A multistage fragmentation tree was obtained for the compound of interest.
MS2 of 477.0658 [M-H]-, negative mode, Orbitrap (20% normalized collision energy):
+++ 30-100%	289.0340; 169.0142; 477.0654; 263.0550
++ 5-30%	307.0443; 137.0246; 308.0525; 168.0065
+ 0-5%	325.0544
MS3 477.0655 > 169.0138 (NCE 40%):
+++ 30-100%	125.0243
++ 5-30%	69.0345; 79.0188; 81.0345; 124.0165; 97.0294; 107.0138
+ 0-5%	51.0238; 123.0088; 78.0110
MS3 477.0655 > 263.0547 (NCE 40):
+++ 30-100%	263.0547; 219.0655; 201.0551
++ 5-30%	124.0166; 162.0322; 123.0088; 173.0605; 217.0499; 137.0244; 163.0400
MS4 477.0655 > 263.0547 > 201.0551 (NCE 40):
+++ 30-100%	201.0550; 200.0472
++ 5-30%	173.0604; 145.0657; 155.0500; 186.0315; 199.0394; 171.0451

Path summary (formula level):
C21H17O13- -(C14H12O8)-> C7H5O5-
C21H17O13- -(C8H6O7)-> C13H11O6-
Formula: C21H18O13
Np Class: Shikimates and Phenylpropanoids / Phenolic acids (C6-C1)
Smiles: C1(OC(=O)c2cc(O)c(O)c(O)c2)C=C(C(=O)O)CC(OC(=O)c2cc(O)c(O)c(O)c2)C1O
Name: 3,5-Di-O-galloylshikimic acid
